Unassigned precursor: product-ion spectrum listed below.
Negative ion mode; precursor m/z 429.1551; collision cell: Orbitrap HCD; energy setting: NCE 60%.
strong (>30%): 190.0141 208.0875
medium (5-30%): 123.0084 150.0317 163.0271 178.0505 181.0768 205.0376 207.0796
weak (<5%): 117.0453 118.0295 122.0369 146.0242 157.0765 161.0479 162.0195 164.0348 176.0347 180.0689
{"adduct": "[M-H]-", "fragments": "208.0875 C13H10N3-, 207.0796 C13H9N3-, 178.0505 C9H8NO3-, 146.0242 C8H4NO2-, 117.0453 C7H5N2-", "formula": "C24H22N4O4", "groups": "amide; methoxy; benzene ring; imidazole", "smiles": "COc1ccc(C(=O)NCC(=O)Nc2ccc(-n3cnc4ccccc43)cc2)cc1OC"}
